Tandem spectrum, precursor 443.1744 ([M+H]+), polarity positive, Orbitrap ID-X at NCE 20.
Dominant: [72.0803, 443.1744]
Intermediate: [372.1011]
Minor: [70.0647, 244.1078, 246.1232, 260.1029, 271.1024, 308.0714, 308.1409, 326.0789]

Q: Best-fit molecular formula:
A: C22H26N4O4S
Q: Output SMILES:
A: Cc1oc(-c2[nH]ncc2C(=O)N2CCCC2)cc1S(=O)(=O)NCCCc1ccccc1
Q: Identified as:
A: 2-METHYL-N-(3-PHENYLPROPYL)-5-[4-(PYRROLIDINE-1-CARBONYL)-1H-PYRAZOL-5-YL]FURAN-3-SULFONAMIDE
